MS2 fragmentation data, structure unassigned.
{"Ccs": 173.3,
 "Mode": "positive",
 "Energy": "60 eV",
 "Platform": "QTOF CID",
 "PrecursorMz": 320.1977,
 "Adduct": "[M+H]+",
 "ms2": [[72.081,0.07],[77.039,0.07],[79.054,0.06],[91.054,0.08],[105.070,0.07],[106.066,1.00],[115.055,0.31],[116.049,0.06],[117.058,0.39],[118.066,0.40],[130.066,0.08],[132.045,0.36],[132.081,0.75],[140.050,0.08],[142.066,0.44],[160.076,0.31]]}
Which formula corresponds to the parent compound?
C17H25N3O3
Canonical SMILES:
CCOC(=O)NCCC(=O)Nc1ccccc1CN1CCCC1
